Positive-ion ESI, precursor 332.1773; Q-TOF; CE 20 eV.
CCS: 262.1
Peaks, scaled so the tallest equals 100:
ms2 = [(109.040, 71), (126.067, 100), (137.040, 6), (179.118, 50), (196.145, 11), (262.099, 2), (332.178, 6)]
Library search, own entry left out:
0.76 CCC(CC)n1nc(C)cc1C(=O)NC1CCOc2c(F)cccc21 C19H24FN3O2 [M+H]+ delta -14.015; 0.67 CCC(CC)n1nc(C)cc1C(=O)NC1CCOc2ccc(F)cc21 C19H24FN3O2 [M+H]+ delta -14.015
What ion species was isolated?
[M+H]+
Formulas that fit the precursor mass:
C18H22FN3O2 (+1.3 ppm), C15H26ClF4N (+3.1 ppm), C16H27FNO3P (-3.7 ppm), C10H23F2N5O5 (+10.0 ppm); 35 CHNOPSFCl formulas within 10 ppm
Molecular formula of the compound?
C18H22FN3O2
Which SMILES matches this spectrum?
CCC(CC)n1nc(C(=O)NC2COc3cccc(F)c32)cc1C
